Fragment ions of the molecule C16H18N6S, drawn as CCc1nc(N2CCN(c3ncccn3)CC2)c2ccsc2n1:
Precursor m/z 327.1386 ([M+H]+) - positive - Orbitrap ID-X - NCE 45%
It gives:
TALL, >30%: 148.087 [C8H10N3+] / 206.075 [C10H12N3S+]. MEDIUM, 5-30%: 68.049 [C4H6N+] / 122.071 [C6H8N3+] / 179.064 / 327.139 [C16H19N6S+]. SHORT, <5%: 133.063 [C7H7N3+] / 149.082 [C7H9N4+] / 163.032 [C8H7N2S+] / 191.051 [C9H9N3S+] / 232.090 [C12H14N3S+].
